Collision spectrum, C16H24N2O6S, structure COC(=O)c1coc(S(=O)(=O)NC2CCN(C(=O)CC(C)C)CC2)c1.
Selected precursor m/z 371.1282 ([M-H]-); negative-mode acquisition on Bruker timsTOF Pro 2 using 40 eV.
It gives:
strong (>30%): 125.0245 [C6H5O3-] 139.0277
medium (5-30%): 80.0150 287.0708 [C11H15N2O5S-] 124.0041 371.1296 [C16H23N2O6S-] 65.0038 [C4HO-] 100.0766 [C5H10NO-]
weak (<5%): 99.0091
Collision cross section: 196.5
